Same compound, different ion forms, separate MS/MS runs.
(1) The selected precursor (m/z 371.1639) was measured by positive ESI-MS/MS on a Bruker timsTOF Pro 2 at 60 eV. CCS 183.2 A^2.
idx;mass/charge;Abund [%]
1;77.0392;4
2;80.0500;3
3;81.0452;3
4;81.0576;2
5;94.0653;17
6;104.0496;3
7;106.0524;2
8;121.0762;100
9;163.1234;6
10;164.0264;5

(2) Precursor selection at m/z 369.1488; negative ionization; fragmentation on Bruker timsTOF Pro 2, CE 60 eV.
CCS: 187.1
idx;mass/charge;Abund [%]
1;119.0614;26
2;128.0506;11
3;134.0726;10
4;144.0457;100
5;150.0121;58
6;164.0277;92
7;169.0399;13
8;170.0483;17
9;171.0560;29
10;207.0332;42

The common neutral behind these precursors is 370.1566 from 371.1639 as [M+H]+, 370.1561 from 369.1488 as [M-H]-.
Elemental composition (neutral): C20H23ClN4O
Key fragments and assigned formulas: from the [M-H]- precursor, 207.0332 C10H8ClN2O-; 171.0560 C10H7N2O-; 164.0277 C9H7ClN-; 150.0121 C8H5ClN-; 119.0614 C7H7N2-
Inferred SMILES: CC(C)n1cc2c(n1)C(NC(=O)Cc1c[nH]c3cccc(Cl)c13)CCC2
